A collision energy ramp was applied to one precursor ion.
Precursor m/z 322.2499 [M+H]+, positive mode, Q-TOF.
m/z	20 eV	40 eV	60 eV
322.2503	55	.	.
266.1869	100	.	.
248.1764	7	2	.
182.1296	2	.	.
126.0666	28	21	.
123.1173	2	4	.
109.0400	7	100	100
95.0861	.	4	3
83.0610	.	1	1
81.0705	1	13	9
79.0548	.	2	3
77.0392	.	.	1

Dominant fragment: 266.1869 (C14H24N3O2+) at low energy, 109.0400 (C5H5N2O+) at high energy.
- Write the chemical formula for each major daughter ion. 266.1869 C14H24N3O2+, 126.0666 C5H8N3O+, 109.0400 C5H5N2O+, 81.0705 C6H9+
- Best-fit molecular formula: C18H31N3O2
- Structure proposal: Cc1cc(C(=O)NC(CCO)C2CCCCC2)nn1C(C)(C)C
- What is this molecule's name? 1-tert-butyl-N-(1-cyclohexyl-3-hydroxypropyl)-5-methyl-1H-pyrazole-3-carboxamide
